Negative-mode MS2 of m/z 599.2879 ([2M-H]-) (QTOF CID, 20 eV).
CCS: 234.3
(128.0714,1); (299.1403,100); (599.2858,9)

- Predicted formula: C17H20N2O3
- Annotate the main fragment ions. 299.1403 C17H19N2O3-
- Which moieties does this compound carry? carboxylic acid; amide; benzene ring; indole; piperidine
- Which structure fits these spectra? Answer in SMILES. Cc1cccc2c(CC(=O)N3CCCC(C(=O)O)C3)c[nH]c12
